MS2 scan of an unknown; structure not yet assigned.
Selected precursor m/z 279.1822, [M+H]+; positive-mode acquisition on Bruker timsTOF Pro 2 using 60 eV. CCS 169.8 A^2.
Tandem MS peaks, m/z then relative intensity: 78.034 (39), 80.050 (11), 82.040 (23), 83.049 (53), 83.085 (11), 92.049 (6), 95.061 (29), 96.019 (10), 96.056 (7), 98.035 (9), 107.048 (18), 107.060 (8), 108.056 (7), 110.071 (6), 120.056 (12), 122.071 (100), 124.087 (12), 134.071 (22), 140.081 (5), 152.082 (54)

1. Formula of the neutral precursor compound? C14H22N4O2
2. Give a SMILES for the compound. CC1(C)CC(C(=O)NCC2CCOC2c2ncn[nH]2)C1
3. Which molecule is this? 3,3-dimethyl-N-{[(2S,3S)-2-(1H-1,2,4-triazol-5-yl)oxolan-3-yl]methyl}cyclobutane-1-carboxamide
